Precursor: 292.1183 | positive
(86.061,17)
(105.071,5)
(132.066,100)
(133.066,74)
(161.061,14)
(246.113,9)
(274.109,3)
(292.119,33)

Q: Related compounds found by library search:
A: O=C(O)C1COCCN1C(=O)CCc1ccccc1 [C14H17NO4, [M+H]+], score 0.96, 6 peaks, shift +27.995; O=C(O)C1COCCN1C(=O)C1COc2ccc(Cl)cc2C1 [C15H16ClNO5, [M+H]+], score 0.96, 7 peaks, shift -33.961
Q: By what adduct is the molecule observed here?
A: [M+H]+
Q: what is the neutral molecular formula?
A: C15H17NO5
Q: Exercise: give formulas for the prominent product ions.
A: 246.113 C14H16NO3+; 161.061 C10H9O2+; 133.066 C9H9O+; 132.066 C5H10NO3+; 105.071 C8H9+; 86.061 C4H8NO+
Q: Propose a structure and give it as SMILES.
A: O=C(O)C1COCCN1C(=O)C1COc2ccccc2C1
Q: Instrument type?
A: Bruker timsTOF Pro 2
Q: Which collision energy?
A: 20 eV
Q: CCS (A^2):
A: 163.3
